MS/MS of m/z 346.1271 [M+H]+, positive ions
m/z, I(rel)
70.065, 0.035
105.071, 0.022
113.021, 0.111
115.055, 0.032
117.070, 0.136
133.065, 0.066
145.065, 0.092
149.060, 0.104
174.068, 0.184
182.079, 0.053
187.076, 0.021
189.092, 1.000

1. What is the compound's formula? C16H18F3NO4
2. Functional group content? amide; benzene ring; pyrrolidine; trifluoromethyl
3. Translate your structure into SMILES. O=C(COCC(F)(F)F)N1CCCC1c1ccc2c(c1)OCCO2
4. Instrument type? Bruker timsTOF Pro 2
5. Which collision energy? 40 eV
6. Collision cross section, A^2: 172.5
